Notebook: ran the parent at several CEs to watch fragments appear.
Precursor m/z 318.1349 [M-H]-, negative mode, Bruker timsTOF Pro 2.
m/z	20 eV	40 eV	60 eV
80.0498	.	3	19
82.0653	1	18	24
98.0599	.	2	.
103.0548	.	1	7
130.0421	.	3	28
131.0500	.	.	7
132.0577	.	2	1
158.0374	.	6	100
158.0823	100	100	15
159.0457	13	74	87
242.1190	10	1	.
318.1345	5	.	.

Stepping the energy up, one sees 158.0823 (C7H12NO3-) lose its lead to 158.0374 (C10H6O2-).
- Which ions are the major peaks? 242.1190 C15H16NO2-; 159.0457 C10H7O2-; 158.0823 C7H12NO3-; 158.0374 C10H6O2-; 130.0421 C9H6O-; 82.0653 C5H8N-; 80.0498 C5H6N-
- Empirical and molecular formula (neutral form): C17H21NO5
- Structure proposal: COCC1(C(=O)O)CCCN1C(=O)Cc1ccc2c(c1)CCO2
